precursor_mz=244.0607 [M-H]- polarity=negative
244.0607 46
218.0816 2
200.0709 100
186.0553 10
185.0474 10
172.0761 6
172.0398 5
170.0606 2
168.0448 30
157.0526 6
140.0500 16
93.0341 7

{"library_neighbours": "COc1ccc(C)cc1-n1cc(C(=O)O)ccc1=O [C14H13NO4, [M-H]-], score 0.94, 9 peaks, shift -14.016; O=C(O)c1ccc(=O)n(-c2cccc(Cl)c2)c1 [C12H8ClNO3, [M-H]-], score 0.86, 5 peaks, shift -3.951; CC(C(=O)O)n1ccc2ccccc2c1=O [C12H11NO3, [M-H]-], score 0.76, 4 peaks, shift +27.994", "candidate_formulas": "C7H12N5O3P (+0.8 ppm), C13H11NO4 (-3.4 ppm), C5H13ClFN5O3 (-4.6 ppm); 8 CHNOPSFCl formulas within 5 ppm", "formula": "C13H11NO4", "fragments": "200.0709 C12H10NO2-; 186.0553 C11H8NO2-; 185.0474 C11H7NO2-; 168.0448 C11H6NO-; 140.0500 C10H6N-", "smiles": "COc1ccccc1-n1cc(C(=O)O)ccc1=O", "instrument": "Orbitrap ID-X", "collision_energy": "15% (normalized)"}
